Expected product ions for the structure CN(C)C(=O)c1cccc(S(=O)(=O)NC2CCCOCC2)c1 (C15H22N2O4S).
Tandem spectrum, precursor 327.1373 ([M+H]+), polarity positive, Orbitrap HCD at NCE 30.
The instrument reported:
  230.0484	0.07
  229.0643	0.39 "C9H13N2O3S+"
  148.0753	0.10 "C9H10NO+"
  99.0801	0.16 "C6H11O+"
  81.0695	1.00 "C6H9+"
  79.0538	0.06 "C6H7+"
  69.0695	0.02 "C5H9+"
  57.0332	0.05 "C3H5O+"
  55.0539	0.04 "C4H7+"
  43.0176	0.04 "C2H3O+"
